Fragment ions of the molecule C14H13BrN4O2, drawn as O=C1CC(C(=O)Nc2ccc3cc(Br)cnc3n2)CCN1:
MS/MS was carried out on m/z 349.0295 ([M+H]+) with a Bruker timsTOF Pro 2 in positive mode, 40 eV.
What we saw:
98.060,13 (C5H8NO+)
126.055,21 (C6H8NO2+)
145.064,3
206.956,4 (C8H4BrN2+)
223.982,100 (C8H7BrN3+)
303.025,3 (C13H12BrN4+)
CCS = 170.0
